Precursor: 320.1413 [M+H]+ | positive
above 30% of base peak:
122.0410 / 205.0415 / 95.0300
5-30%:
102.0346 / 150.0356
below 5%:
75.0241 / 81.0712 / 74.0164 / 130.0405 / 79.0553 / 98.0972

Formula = C16H18FN3O3
Groups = amide; benzene ring; pyrazole; aryl fluoride
Smiles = CC1(CNC(=O)c2nn(-c3ccccc3F)cc2O)CCCO1
Instrument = Bruker timsTOF Pro 2
Collision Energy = 60 eV
